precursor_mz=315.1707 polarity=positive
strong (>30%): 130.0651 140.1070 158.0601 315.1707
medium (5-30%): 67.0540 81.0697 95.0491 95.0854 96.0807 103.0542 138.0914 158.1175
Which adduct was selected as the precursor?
[M+H]+
Theoretical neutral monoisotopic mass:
314.1630
Top-ranked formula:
C18H22N2O3
Peak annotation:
158.1175 C8H16NO2+, 158.0601 C10H8NO+, 140.1070 C8H14NO+, 130.0651 C9H8N+, 96.0807 C6H10N+, 95.0854 C7H11+, 95.0491 C6H7O+, 67.0540 C5H7+
Hallmark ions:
130.0651 = indolylmethyl (quinolinium)
Structure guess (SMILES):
Cc1[nH]c2ccccc2c1C(=O)N1CCCC(CCC(=O)O)C1
Instrument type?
Orbitrap ID-X, MSn scans merged into one pseudo-MS2
Which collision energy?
merged NCE 20/30/40/60
